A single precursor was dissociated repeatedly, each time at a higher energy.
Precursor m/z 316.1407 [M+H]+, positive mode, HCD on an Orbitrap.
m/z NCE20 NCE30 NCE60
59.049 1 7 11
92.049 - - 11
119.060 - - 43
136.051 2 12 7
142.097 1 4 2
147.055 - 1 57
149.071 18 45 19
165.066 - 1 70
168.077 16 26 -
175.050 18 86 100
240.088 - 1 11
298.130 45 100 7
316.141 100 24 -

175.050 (C9H7N2O2+) becomes the base peak at high energy, while 316.141 (C15H18N5O3+) holds that role at low energy.
1. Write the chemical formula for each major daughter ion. 298.130 C15H16N5O2+; 240.088 C12H10N5O+; 175.050 C9H7N2O2+; 168.077 C7H10N3O2+; 149.071 C8H9N2O+; 147.055 C8H7N2O+; 136.051 C6H6N3O+; 119.060 C7H7N2+
2. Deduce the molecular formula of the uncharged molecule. C15H17N5O3
3. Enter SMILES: COCCn1ccc(NC(=O)c2ccc3c(c2)[nH]c(=O)n3C)n1
